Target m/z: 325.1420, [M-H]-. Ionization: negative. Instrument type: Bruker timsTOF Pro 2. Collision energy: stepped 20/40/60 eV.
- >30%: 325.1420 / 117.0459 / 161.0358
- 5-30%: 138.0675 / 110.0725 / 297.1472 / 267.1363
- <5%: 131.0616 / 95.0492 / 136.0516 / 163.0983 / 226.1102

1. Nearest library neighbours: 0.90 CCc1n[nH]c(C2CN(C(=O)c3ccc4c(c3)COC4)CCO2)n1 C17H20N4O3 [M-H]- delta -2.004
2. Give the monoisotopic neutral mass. 326.1491
3. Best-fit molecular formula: C16H18N6O2
4. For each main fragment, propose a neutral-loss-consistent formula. 297.1472 C15H17N6O-, 267.1363 C14H15N6-, 138.0675 C6H8N3O-, 117.0459 C7H5N2-, 110.0725 C5H8N3-
5. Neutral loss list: CO (carbon monoxide) to 297.1472
6. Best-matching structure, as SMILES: CCc1n[nH]c(C2CN(C(=O)c3ccc(C#N)c(C)n3)CCO2)n1
